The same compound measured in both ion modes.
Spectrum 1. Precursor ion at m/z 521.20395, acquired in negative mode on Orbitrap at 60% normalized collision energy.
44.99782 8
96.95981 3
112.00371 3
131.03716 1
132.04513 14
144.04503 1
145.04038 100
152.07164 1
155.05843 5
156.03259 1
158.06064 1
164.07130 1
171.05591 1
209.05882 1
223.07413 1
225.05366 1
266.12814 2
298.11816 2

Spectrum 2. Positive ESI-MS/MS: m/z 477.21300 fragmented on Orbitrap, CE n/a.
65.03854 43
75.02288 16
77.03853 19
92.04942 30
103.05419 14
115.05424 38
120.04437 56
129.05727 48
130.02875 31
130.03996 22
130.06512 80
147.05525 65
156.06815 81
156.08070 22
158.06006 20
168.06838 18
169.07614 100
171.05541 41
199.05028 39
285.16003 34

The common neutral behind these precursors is 476.2057 from 521.20395 as [M+HCOO]-, 476.2057 from 477.21300 as [M+H]+.
{"formula": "C26H28N4O5", "fragments": "from the [M+HCOO]- precursor, 145.04038 C8H5N2O-; 132.04513 C8H6NO-; 44.99782 CHO2-", "smiles": "COC(=O)C(CC1(O)c2ccccc2N2C(=O)C(CC(C)C)NC21)n1cnc2ccccc2c1=O"}
